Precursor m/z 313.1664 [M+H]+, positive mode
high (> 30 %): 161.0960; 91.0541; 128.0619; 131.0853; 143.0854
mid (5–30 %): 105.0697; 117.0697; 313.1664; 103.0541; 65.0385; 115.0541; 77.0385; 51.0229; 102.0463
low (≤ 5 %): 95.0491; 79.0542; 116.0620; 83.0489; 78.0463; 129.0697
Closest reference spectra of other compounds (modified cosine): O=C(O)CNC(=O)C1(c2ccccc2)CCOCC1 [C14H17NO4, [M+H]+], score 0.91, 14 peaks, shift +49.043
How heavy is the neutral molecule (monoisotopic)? 312.1586
Elemental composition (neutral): C17H20N4O2
What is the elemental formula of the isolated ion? C17H21N4O2+
Can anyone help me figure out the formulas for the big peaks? 161.0960 C11H13O+, 143.0854 C11H11+, 131.0853 C10H11+, 128.0619 C10H8+, 91.0541 C7H7+
Best-matching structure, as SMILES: O=C(N1CC(n2nccn2)C1)C1(c2ccccc2)CCOCC1
MS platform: Orbitrap ID-X, MSn scans merged into one pseudo-MS2
Energy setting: merged NCE 20/30/40/60
